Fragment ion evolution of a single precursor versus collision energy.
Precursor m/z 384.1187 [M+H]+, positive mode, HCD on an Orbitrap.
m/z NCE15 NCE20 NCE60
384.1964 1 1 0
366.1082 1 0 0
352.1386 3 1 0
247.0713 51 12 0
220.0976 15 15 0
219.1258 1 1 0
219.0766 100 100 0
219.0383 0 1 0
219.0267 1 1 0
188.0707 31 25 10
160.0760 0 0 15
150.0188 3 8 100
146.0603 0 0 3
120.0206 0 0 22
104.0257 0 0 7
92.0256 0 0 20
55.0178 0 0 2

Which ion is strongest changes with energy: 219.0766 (C11H11N2O3+) at the low end, 150.0188 (C7H4NO3+) at the high end.
fragments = 247.0713 C12H11N2O4+, 220.0976 C12H14NO3+, 219.0766 C11H11N2O3+, 188.0707 C11H10NO2+, 160.0760 C10H10NO+, 150.0188 C7H4NO3+, 120.0206 C7H4O2+, 92.0256 C6H4O+
formula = C19H17N3O6
class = Benzenoids > Benzene and substituted derivatives > Benzoic acids and derivatives
smiles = c1cc([N+](=O)[O-])ccc1C(=O)N1CCCC1C(=O)Nc1ccccc1C(=O)O
